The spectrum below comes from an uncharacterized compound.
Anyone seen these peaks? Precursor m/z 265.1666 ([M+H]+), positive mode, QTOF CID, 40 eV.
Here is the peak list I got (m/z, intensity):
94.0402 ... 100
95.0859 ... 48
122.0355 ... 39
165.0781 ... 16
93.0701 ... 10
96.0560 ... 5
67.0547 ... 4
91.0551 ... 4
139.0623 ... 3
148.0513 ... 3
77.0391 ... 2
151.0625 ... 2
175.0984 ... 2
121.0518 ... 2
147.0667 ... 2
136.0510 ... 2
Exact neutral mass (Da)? 264.1586. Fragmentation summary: 122.0355 C5H4N3O+; 95.0859 C7H11+; 94.0402 C4H4N3+. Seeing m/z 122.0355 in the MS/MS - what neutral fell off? C8H17NO. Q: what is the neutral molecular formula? C13H20N4O2. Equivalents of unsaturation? 6. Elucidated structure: COC1(C)CC(NC(=O)c2nccnc2N)C1(C)C.
